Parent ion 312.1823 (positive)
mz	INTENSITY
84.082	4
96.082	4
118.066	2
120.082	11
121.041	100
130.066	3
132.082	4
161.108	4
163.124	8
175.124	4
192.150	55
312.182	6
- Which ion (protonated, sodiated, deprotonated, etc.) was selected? [M+H]+
- Neutral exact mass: 311.1746
- Formula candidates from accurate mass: C14H30FNOS2 (-0.8 ppm), C17H21N5O (+1.3 ppm), C14H27F2NO2S (+6.3 ppm); 21 CHNOPSFCl formulas within 10 ppm
- Composition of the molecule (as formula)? C17H21N5O
- Can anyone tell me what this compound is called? 3-{[(2R,3S)-1-methyl-2-(pyridin-3-yl)pyrrolidin-3-yl]methyl}-1-(pyridin-3-yl)urea
- Putative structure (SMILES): CN1CCC(CNC(=O)Nc2cccnc2)C1c1cccnc1
- MS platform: Bruker timsTOF Pro 2
- Which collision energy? 20/40/60 eV combined
- CCS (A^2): 176.7
